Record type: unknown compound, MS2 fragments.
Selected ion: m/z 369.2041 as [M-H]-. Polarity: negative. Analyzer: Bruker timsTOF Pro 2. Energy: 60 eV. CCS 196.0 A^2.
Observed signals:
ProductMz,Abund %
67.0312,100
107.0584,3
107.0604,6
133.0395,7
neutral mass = 370.2117
precursor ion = C19H25N6O2-
fragments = 133.0395 C7H5N2O-; 107.0604 C6H7N2-; 67.0312 C3H3N2-
formula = C19H26N6O2
rdbe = 10
groups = amide, tertiary amine, pyridine, piperazine, pyrazole
name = N-{6-[(4-acetylpiperazin-1-yl)methyl]pyridin-2-yl}-4-(1H-pyrazol-1-yl)butanamide
smiles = CC(=O)N1CCN(Cc2cccc(NC(=O)CCCn3cccn3)n2)CC1
